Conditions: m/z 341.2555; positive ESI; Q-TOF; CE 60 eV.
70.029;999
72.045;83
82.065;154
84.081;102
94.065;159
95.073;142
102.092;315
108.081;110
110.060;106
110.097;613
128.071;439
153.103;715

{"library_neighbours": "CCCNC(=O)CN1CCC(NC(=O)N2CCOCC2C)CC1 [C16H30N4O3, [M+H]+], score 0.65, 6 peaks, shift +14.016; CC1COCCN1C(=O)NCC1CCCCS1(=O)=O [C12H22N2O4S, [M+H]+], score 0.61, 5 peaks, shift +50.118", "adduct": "[M+H]+", "candidate_formulas": "C17H32N4O3 (+2.3 ppm), C15H29FN8 (-5.0 ppm), C11H33N8O2P (+5.3 ppm), C10H29FN10O2 (+6.8 ppm); 13 CHNOPSFCl formulas within 10 ppm", "formula": "C17H32N4O3", "groups": "tertiary amine; urea; piperidine; morpholine", "smiles": "CC1CN(C(=O)NCC2(N3CCOCC3)CCN(C)CC2)CCO1", "name": "2-methyl-N-{[1-methyl-4-(morpholin-4-yl)piperidin-4-yl]methyl}morpholine-4-carboxamide"}
